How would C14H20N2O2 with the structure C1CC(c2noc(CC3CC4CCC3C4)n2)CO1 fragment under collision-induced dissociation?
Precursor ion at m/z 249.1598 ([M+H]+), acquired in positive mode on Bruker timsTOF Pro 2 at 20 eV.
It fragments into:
# above 30% of base peak
113.0712 [C5H9N2O+], 249.1605 [C14H21N2O2+]
# 5-30%
83.0607 [C4H7N2+], 95.0858 [C7H11+], 96.0447, 109.1015 [C8H13+], 154.1228
# below 5%
67.0550 [C5H7+], 137.0968
CCS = 158.6
